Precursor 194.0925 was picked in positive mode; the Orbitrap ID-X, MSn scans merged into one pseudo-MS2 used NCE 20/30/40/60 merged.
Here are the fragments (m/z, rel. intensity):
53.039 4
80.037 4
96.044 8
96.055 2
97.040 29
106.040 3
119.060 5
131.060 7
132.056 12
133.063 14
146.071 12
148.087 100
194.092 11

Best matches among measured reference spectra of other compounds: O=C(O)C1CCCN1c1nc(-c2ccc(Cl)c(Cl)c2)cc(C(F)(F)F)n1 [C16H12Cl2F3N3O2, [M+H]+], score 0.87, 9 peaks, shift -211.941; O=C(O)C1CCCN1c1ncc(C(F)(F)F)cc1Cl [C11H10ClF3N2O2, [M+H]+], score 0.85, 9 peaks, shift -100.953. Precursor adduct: [M+H]+. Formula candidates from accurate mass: C9H11N3O2 (+0.5 ppm). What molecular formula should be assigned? C9H11N3O2. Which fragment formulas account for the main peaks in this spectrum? 148.087 C8H10N3+; 146.071 C8H8N3+; 133.063 C7H7N3+. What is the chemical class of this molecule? Organic acids and derivatives / Carboxylic acids and derivatives. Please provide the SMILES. O=C(O)C1CCCN1c1ncccn1.
